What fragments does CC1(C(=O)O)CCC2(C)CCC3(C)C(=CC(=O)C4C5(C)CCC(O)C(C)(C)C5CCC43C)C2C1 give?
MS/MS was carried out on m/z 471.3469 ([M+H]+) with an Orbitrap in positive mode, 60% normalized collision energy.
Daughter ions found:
**abundant (above 30% of base peak)** 81.0694 [C6H9+] / 95.0852 [C7H11+] / 107.0849 [C8H11+] / 109.1008 [C8H13+] / 119.0851 [C9H11+] / 121.1008 [C9H13+] / 133.1007 [C10H13+] / 135.0802 [C9H11O+]
